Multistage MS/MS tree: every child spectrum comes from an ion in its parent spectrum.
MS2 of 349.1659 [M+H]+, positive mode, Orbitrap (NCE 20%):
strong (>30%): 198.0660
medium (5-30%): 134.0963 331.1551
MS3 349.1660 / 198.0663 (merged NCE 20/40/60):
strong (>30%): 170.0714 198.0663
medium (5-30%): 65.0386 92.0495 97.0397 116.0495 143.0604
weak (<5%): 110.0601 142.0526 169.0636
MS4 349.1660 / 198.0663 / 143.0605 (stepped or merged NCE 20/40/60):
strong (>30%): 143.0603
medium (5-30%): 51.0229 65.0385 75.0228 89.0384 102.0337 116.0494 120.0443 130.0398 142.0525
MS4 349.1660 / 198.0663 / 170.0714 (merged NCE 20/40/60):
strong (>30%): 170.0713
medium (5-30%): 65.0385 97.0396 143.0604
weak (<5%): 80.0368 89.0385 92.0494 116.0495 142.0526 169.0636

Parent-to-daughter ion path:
C20H21N4O2+, minus C9H13NO gives C11H8N3O+, minus C2HNO gives C9H7N2+
C20H21N4O2+, minus C9H13NO gives C11H8N3O+, minus CO gives C10H8N3+
FORMULA	C20H20N4O2
SMILES	CC(NC(=O)c1ccc(Nc2ncccn2)cc1)C(O)c1ccccc1
